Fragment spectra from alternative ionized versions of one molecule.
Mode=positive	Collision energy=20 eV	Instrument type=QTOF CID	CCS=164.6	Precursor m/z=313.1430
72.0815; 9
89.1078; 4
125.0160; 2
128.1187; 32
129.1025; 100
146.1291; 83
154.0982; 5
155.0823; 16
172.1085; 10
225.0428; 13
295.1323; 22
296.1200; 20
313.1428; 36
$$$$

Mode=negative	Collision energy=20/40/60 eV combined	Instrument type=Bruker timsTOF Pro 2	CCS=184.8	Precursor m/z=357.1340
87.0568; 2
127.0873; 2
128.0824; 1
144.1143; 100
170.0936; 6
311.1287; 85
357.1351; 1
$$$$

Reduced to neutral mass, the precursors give 312.1357 from 313.1430 as [M+H]+, 312.1358 from 357.1340 as [M+HCOO]-.
1. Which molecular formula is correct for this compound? C14H21ClN4O2
2. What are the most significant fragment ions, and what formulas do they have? from the [M+HCOO]- precursor, 311.1287 C14H20ClN4O2-; 170.0936 C7H12N3O2-; 144.1143 C6H14N3O-
3. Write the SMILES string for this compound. C(C)(C)(N)CNC(=O)CNC(=O)NCc1ccc(Cl)cc1
